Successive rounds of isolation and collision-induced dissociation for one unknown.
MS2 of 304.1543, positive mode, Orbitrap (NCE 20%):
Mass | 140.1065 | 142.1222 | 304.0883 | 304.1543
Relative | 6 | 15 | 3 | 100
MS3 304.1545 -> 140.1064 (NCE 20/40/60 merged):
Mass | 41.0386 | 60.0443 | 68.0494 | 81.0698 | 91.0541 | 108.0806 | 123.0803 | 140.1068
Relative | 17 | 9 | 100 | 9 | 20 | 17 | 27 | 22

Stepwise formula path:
C17H22NO4+ -(C9H8O3)-> C8H14NO+
{"adduct": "[M+H]+", "formula": "C17H21NO4", "smiles": "COC1CC2CCC(C1)N2C(=O)Cc1ccc2c(c1)OCO2"}
